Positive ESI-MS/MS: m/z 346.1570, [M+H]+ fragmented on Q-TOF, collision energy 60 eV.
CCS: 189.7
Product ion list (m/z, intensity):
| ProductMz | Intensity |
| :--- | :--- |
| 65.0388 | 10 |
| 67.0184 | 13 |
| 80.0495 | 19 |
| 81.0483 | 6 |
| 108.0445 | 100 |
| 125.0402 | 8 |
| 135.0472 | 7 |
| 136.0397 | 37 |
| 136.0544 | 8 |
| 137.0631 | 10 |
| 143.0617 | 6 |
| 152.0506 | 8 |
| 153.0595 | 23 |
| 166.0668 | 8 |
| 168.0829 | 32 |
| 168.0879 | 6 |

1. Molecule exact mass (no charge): 345.1489
2. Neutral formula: C18H20FN3O3
3. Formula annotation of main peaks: 168.0829 C9H11FNO+; 153.0595 C8H8FNO+; 136.0397 C7H6NO2+; 108.0445 C6H6NO+; 80.0495 C5H6N+
4. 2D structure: COc1cc(N2CCN(C(=O)c3cc(C)nc(O)c3)CC2)ccc1F
